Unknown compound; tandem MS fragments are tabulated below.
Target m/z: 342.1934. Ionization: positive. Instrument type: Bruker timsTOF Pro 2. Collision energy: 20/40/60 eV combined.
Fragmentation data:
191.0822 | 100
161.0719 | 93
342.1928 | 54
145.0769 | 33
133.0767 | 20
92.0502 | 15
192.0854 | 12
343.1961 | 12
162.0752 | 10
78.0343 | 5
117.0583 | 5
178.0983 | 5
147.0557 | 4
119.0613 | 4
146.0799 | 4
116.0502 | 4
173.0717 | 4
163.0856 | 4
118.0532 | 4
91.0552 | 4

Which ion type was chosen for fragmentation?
[M+NH4]+
Identify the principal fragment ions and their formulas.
191.0822 C10H11N2O2+, 161.0719 C9H9N2O+, 145.0769 C9H9N2+
Q: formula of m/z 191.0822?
C10H11N2O2+
For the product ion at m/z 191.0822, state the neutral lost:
C8H13N3
Formula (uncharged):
C18H20N4O2
Number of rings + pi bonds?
11
Annotation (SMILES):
CC(C)Oc1ccc(C(=O)N(CCC#N)Cc2ccccn2)cn1
